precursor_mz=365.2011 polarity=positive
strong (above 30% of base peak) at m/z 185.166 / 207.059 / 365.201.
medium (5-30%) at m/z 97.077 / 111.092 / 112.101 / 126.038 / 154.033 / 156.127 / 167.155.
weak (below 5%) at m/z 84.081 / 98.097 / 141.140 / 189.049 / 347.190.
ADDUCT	[M+H]+
NEUTRAL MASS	364.1933
FORMULA	C18H28N4O2S
FRAGMENTS	207.059 C10H11N2OS+, 189.049 C10H9N2S+, 185.166 C10H21N2O+, 167.155 C10H19N2+, 156.127 C8H16N2O+, 112.101 C6H12N2+, 111.092 C6H11N2+, 97.077 C5H9N2+
SMILES	Cc1sc2nc(C(C)N3CCN(CC(C)(C)O)CC3)[nH]c(=O)c2c1C
INSTRUMENT	Bruker timsTOF Pro 2
COLLISION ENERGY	stepped 20/40/60 eV
CCS	194.0
